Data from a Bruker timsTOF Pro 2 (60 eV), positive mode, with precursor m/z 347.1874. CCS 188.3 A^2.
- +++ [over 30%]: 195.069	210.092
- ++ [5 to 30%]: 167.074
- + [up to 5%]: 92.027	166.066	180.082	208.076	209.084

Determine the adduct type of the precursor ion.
[M+H]+
Which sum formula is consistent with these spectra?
C21H22N4O
Proposed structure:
CN(c1ccccc1)c1ccccc1C(=O)NC1CCc2[nH]ncc2C1
